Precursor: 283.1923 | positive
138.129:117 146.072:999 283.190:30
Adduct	[M+H]+
Formula	C17H22N4
Fragments	146.072 C8H8N3+; 138.129 C9H16N+
Smiles	c1ccc(-n2cnnc2CNCC2CCC3CC3C2)cc1
Name	({bicyclo[4.1.0]heptan-3-yl}methyl)[(4-phenyl-4H-1,2,4-triazol-3-yl)methyl]amine
Instrument	Bruker timsTOF Pro 2
Collision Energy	20 eV
Ccs	173.9
